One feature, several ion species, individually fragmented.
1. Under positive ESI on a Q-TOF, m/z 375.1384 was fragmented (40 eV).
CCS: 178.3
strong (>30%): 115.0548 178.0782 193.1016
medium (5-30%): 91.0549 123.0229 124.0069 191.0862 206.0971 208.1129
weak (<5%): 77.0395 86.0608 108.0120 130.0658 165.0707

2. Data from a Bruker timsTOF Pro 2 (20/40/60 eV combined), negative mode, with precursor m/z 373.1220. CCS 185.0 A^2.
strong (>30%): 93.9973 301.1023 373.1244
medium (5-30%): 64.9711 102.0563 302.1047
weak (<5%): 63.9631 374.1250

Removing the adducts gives 374.1311 from 375.1384 as [M+H]+; 374.1293 from 373.1220 as [M-H]-.
Q: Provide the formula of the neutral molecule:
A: C19H22N2O4S
Q: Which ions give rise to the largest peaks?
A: from the [M-H]- precursor, 301.1023 C16H17N2O2S-; 102.0563 C4H8NO2-; 93.9973 CH4NO2S-; 64.9711 HO2S-; 63.9631 O2S-
Q: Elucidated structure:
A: C1(c2ccccc2)Cc2ccccc2CN1S(=O)(=O)N(C)CCC(=O)O
